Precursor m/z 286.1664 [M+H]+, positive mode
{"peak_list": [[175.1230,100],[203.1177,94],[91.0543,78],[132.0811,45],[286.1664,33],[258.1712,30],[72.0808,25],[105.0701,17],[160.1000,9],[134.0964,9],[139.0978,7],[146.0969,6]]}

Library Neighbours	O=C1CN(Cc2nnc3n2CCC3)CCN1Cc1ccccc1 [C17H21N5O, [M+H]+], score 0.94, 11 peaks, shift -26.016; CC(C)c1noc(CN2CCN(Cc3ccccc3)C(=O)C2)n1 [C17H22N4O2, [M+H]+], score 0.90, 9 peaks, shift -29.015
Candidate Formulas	C7H21ClFN9 (-0.4 ppm), C15H19N5O (+0.6 ppm), C15H27NS2 (+2.2 ppm), C12H20FN5O2 (-3.4 ppm); 5 CHNOPSFCl formulas within 5 ppm
Formula	C15H19N5O
Neutral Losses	CO (carbon monoxide) to 258.1712
Smiles	Cn1ncnc1CN1CCN(Cc2ccccc2)C(=O)C1
Instrument	Orbitrap ID-X
Collision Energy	NCE 20/30/60 merged
